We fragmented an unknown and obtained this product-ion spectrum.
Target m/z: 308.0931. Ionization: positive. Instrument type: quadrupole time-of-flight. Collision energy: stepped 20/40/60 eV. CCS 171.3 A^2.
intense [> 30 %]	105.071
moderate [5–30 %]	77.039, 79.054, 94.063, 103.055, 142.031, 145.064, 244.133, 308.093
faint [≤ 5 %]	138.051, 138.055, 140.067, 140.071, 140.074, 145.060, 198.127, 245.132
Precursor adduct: [M+Na]+
Neutral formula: C13H19NO4S
Structure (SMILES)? CCCN(CC(=O)O)S(=O)(=O)Cc1ccc(C)cc1
